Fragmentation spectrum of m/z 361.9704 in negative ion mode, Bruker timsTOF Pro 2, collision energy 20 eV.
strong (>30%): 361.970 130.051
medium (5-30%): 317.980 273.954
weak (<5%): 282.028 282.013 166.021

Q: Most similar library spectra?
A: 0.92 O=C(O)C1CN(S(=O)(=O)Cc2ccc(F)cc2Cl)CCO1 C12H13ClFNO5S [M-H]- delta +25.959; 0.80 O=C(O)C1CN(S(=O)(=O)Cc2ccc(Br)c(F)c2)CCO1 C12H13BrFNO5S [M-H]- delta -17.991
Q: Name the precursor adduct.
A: [M-H]-
Q: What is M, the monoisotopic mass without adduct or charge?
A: 362.9776
Q: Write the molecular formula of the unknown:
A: C12H14BrNO5S
Q: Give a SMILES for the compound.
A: O=C(O)C1CN(S(=O)(=O)Cc2ccccc2Br)CCO1
Q: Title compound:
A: 4-[(2-bromophenyl)methanesulfonyl]morpholine-2-carboxylic acid
